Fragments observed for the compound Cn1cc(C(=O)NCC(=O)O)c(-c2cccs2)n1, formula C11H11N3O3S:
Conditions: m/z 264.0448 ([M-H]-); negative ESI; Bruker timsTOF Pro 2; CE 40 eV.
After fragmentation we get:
strong (>30%): 148.010 [C7H4N2S-] 163.034 [C8H7N2S-]
medium (5-30%): 115.030 147.002 [C7H3N2S-]
weak (<5%): 107.992
